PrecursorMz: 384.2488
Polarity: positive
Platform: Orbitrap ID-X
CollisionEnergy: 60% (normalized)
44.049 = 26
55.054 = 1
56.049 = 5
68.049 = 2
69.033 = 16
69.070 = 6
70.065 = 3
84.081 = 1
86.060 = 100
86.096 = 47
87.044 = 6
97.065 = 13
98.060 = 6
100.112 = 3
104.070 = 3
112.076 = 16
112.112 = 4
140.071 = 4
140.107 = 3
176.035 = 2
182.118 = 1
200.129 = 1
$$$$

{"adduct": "[M+H]+", "formula": "C19H33N3O5", "smiles": "CC(C)CC1NC(=O)C(C)NC(=O)C(CC(C)C)OC(=O)CCCNC1=O"}
